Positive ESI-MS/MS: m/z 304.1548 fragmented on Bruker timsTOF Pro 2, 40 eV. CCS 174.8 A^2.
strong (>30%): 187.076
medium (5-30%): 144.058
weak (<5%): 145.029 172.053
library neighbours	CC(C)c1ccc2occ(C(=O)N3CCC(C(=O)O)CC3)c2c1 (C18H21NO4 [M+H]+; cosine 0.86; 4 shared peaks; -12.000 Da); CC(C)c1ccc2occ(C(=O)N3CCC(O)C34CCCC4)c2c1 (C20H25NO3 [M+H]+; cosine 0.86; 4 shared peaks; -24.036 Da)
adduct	[M+H]+
formula	C17H21NO4
fragments	187.076 C12H11O2+, 145.029 C9H5O2+, 144.058 C10H8O+
groups	amide, alcohol, benzene ring, pyrrolidine, furan
smiles	C1C(O)CC(CO)N1C(=O)c1coc2ccc(C(C)C)cc12
